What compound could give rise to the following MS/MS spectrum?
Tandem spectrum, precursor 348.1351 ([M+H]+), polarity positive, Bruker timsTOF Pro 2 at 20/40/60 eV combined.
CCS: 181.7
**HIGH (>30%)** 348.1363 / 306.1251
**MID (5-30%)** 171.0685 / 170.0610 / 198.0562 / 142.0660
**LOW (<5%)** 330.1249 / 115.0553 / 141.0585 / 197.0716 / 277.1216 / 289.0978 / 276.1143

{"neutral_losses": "H2O (water) to 330.1249, C2H2O (ketene) to 306.1251", "formula": "C20H17N3O3", "name": "N-(3-acetamidophenyl)-3-(pyridin-4-yloxy)benzamide", "smiles": "O=C(C)Nc1cccc(NC(=O)c2cccc(Oc3ccncc3)c2)c1"}
